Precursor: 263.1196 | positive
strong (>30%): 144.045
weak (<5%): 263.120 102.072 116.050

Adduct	[M+H]+
Neutral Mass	262.1118
Formula	C14H15FN2O2
Fragments	144.045 C6H7FNO2+; 102.072 C5H9FN+
Smiles	O=C(c1ccc2cc[nH]c2c1)N1CC(F)CC1CO
Instrument	Bruker timsTOF Pro 2
Collision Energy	20 eV
Ccs	158.9
